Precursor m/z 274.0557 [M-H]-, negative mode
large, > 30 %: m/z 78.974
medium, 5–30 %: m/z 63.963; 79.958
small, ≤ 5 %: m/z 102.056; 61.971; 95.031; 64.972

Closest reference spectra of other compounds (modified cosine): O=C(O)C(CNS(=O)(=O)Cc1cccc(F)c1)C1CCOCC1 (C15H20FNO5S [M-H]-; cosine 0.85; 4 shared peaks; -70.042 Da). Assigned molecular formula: C11H14FNO4S. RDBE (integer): 5. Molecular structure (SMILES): c1cc(F)ccc1CS(=O)(=O)NCCCC(=O)O. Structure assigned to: 4-[(4-fluorophenyl)methanesulfonamido]butanoic acid. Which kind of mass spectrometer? Bruker timsTOF Pro 2. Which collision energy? 60 eV. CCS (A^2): 155.5.
